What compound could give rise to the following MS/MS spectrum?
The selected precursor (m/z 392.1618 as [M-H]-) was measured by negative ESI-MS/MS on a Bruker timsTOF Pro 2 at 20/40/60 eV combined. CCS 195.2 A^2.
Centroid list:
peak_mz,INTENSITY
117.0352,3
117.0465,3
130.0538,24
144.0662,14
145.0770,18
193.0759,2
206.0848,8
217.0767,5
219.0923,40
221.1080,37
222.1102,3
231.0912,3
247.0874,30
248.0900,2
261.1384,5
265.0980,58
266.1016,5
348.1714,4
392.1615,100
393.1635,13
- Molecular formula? C22H23N3O4
- Structure, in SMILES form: O=C(O)CC1CN(C(=O)CCc2nc3ccccc3n2-c2ccccc2)CCO1
